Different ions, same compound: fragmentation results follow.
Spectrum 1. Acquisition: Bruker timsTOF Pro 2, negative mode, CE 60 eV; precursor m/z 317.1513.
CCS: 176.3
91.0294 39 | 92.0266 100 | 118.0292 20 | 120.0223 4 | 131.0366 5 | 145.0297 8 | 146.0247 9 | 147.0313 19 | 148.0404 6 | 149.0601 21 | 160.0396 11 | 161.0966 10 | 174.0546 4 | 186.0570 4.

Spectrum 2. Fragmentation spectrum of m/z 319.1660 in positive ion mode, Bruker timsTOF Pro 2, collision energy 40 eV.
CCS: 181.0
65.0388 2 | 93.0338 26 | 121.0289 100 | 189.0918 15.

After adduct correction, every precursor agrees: 318.1586 from 317.1513 as [M-H]-, 318.1587 from 319.1660 as [M+H]+.
Formula: C17H22N2O4
Fragments: from the [M+H]+ precursor, 189.0918 C12H13O2+; 121.0289 C7H5O2+; 93.0338 C6H5O+
Smiles: NC(=O)C1(O)CCN(C(=O)c2cccc(OC3CCCC3)c2)C1
